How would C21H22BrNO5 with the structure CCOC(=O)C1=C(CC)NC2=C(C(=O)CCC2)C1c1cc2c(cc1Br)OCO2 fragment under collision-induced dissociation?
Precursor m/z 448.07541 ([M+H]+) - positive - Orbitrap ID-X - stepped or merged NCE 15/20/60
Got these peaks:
202.08597:75
220.09664:827
248.12792:999
